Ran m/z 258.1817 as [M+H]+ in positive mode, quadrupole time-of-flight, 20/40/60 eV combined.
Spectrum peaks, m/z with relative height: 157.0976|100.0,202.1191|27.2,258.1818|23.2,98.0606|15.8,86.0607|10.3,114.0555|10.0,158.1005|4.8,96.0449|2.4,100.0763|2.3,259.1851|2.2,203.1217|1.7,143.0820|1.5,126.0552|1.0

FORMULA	C12H23N3O3
SMILES	CNC(=O)C1CN(CC(=O)NC(C)(C)C)CCO1
NAME	4-[(tert-butylcarbamoyl)methyl]-N-methylmorpholine-2-carboxamide
